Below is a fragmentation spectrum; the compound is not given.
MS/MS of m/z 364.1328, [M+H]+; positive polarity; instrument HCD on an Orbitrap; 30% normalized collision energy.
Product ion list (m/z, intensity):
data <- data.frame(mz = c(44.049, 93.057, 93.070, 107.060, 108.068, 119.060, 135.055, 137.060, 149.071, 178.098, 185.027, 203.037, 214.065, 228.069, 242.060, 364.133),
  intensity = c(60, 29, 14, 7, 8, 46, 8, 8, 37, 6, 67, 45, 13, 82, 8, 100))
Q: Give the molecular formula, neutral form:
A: C17H21N3O4S
Q: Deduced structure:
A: COc1ccc(C)cc1S(=O)(=O)N(C)CC(=O)NCc1ccncc1
